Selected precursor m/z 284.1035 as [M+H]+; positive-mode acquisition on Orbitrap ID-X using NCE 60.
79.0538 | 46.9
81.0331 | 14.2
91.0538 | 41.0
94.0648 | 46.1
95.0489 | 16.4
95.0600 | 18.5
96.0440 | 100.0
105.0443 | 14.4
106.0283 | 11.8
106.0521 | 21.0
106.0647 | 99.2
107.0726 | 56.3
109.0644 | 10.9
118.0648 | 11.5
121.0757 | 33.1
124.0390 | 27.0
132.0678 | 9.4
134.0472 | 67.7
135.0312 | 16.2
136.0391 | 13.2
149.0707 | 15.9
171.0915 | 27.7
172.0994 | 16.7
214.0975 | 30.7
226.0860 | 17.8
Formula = C15H13N3O3
Precursor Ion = C15H14N3O3+
Smiles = Cc1ccc(-n2c(-c3ccc(O)cc3O)n[nH]c2=O)cc1
